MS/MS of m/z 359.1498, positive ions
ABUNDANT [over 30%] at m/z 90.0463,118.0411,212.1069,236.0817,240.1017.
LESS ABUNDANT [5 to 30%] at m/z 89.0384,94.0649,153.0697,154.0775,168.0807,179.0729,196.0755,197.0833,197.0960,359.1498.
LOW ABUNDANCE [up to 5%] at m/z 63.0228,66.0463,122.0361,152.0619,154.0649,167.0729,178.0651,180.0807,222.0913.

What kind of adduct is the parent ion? [M+H]+. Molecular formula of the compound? C21H18N4O2. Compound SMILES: COc1ccccc1NC(=O)c1ccc(Cn2nnc3ccccc32)cc1. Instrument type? Orbitrap ID-X, MSn scans merged into one pseudo-MS2. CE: stepped or merged NCE 20/30/40/60.
